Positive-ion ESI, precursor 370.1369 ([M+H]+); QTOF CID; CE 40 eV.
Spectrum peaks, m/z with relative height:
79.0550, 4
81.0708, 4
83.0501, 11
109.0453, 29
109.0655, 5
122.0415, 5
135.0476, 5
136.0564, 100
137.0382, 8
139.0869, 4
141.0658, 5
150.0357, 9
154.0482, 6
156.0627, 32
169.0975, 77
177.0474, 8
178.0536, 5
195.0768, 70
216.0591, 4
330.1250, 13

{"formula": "C17H18F3N3O3", "smiles": "O=C(NCC(F)(F)c1cccc(F)c1)Nc1cc(C2CCOCC2)on1"}
